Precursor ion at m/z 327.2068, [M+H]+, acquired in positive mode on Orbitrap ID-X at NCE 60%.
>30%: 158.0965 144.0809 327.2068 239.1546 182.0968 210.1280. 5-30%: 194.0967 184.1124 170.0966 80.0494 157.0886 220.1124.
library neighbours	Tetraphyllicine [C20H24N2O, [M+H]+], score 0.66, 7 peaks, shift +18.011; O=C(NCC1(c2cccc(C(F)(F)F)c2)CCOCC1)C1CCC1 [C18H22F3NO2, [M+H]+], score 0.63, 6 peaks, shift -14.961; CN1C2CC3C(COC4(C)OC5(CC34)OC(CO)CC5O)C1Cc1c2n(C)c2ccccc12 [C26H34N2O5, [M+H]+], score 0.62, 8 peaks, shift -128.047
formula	C20H26N2O2
fragments	239.1546 C16H19N2+; 210.1280 C15H16N+; 182.0968 C13H12N+; 158.0965 C11H12N+; 144.0809 C10H10N+
np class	Alkaloids / Tryptophan alkaloids / Corynanthe type
name	Aritmina
smiles	CCC1C2CC3C4N(C)c5ccccc5C45CC(C2C5O)N3C1O
